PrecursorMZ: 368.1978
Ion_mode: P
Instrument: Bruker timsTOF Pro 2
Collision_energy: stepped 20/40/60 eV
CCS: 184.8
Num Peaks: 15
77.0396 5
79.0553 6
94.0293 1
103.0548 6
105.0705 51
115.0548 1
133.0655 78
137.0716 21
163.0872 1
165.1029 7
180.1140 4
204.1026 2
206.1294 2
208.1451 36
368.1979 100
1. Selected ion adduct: [M+H]+
2. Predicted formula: C21H25N3O3
3. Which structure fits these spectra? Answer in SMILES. CCOc1cccc(N2CCN(C(=O)C3CCOc4ccccc43)CC2)n1
4. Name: 1-(3,4-dihydro-2H-1-benzopyran-4-carbonyl)-4-(6-ethoxypyridin-2-yl)piperazine
